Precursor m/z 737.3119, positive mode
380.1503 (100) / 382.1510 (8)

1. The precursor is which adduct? [2M+Na]+
2. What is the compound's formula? C17H27NO5S
3. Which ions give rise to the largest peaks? 380.1503 C17H27NNaO5S+
4. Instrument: Bruker timsTOF Pro 2
5. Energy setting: 40 eV
6. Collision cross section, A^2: 272.8
